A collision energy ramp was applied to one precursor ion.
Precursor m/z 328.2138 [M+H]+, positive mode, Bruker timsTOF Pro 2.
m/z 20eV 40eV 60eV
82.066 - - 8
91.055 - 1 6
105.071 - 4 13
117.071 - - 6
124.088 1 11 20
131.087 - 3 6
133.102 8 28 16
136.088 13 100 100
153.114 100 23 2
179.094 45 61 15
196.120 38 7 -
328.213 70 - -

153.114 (C7H13N4+) dominates at low energy and 136.088 (C7H10N3+) at high energy.
Q: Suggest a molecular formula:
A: C18H25N5O
Q: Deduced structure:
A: Cc1cc(C)cc(C(C)NC(=O)NCc2nnc3n2CCCC3)c1
Q: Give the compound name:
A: 1-[1-(3,5-dimethylphenyl)ethyl]-3-({5H,6H,7H,8H-[1,2,4]triazolo[4,3-a]pyridin-3-yl}methyl)urea
